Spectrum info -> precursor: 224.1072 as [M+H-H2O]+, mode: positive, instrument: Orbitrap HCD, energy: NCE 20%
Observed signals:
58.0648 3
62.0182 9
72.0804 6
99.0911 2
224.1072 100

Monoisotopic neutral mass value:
241.1103
Top-ranked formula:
C15H15NO2
Functional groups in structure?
carboxylic acid; aniline nitrogen; benzene ring
Annotated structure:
Cc1cccc(Nc2ccccc2C(=O)O)c1C
Molecule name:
mefenamic acid
